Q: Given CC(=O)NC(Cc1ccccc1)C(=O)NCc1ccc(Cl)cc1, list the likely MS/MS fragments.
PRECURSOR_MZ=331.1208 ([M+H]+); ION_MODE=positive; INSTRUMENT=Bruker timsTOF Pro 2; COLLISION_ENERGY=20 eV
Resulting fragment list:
<productMz>120.081 125.016 142.042 162.092 190.088 244.088 289.111</productMz>
<relInt>60 30 12 100 15 3 3</relInt>
<assignment>"C8H10N+" "C7H6Cl+" "C7H9ClN+" "C10H12NO+" "C11H12NO2+" "C15H15ClN+" "C16H18ClN2O+"</assignment>
